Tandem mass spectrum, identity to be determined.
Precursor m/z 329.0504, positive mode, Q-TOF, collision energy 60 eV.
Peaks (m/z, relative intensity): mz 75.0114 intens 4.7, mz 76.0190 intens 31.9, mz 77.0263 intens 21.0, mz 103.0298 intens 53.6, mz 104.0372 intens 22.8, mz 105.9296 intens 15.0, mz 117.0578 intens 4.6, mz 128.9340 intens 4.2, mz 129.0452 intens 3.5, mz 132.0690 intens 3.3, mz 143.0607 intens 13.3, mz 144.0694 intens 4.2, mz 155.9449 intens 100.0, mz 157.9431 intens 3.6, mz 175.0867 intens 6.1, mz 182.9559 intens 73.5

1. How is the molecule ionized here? [M+H]+
2. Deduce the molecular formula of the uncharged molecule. C13H17BrN2O3
3. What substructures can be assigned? ester; methoxy; pyridine; aryl bromide
4. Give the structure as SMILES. CCOC(=O)c1nc(N2CC(C)(OC)C2)ccc1Br
